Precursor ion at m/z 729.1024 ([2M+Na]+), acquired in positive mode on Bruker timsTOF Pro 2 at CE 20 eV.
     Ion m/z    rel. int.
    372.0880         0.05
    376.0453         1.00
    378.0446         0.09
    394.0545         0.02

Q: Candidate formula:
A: C16H16FNO3S2
